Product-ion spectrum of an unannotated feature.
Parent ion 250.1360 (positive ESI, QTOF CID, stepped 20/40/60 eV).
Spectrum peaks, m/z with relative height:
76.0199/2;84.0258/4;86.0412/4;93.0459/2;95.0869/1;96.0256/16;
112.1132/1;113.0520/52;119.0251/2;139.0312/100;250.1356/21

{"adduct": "[M+H]+", "neutral_mass": "249.1277", "precursor_ion": "C13H17FN3O+", "formula": "C13H16FN3O", "rdbe": "7", "smiles": "c1(F)cncc(NC(=O)N2CCC23CCCC3)c1"}
